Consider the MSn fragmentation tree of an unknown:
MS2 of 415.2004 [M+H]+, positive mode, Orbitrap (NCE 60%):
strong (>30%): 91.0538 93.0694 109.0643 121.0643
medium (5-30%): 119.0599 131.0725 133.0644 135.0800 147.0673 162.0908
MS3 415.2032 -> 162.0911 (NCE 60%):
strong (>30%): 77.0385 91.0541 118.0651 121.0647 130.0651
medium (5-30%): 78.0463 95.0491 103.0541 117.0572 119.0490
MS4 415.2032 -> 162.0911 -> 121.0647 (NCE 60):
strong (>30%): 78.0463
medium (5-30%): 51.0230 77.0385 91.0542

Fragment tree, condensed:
C26H27N2O3+ -(C16H15NO2)-> C10H12NO+ -(C2H3N)-> C8H9O+
Formula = C26H26N2O3
Smiles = c1ccc(C)cc1OCC(=O)NCC(c1ccc(OC)cc1)c1c[nH]c2ccccc12
